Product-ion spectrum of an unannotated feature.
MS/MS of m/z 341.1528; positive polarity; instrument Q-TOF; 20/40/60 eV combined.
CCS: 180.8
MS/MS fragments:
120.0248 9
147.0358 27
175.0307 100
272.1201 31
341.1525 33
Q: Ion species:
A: [M+H]+
Q: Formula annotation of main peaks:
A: 272.1201 C15H15FN3O+; 175.0307 C9H4FN2O+; 147.0358 C8H4FN2+
Q: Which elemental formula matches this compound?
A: C17H17FN6O
Q: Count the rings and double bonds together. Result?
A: 12
Q: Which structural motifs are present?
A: amide; benzene ring; piperidine; aryl fluoride
Q: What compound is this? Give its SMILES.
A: O=C(c1cc2nccnc2cc1F)N1CCCC(Cn2cncn2)C1
